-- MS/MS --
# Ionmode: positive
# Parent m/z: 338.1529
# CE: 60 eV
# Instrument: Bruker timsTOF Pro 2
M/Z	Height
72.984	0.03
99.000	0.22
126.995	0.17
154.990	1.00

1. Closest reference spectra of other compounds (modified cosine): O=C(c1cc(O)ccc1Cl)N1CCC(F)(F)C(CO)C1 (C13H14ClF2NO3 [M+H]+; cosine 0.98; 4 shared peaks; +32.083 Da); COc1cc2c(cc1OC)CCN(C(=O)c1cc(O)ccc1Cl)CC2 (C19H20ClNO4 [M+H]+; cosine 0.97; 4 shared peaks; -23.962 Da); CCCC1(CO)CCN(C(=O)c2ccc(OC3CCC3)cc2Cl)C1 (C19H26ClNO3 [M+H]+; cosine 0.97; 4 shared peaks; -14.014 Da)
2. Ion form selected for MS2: [M+H]+
3. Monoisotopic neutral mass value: 337.1445
4. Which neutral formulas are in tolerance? C9H17F6N7 (+2.0 ppm), C18H24ClNO3 (+3.4 ppm), C11H18F3N7O2 (-5.3 ppm), C13H25Cl2N5O (+6.0 ppm), C15H26Cl2FN3 (-9.4 ppm); 48 CHNOPSFCl formulas within 10 ppm
5. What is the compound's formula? C18H24ClNO3
6. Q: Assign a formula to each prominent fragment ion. 154.990 C7H4ClO2+; 126.995 C6H4ClO+; 99.000 C5H4Cl+
7. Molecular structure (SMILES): CCOC1CCN(C(=O)c2ccc(OC3CCC3)cc2Cl)CC1
